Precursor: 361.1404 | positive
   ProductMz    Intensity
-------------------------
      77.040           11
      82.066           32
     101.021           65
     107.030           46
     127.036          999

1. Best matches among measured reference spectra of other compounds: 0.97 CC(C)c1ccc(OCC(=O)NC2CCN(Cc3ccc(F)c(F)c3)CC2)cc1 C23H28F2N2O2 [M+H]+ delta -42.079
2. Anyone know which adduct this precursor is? [M+H]+
3. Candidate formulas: C16H22F2N2O3S (+3.3 ppm), C18H21ClN4O2 (-6.1 ppm), C16H19F3N2O4 (+9.5 ppm); 91 CHNOPSFCl formulas within 10 ppm
4. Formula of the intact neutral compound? C16H22F2N2O3S
5. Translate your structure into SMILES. CCS(=O)(=O)CC(=O)NC1CCN(Cc2ccc(F)c(F)c2)CC1
6. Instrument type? Bruker timsTOF Pro 2
7. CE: 60 eV
8. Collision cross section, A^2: 178.3
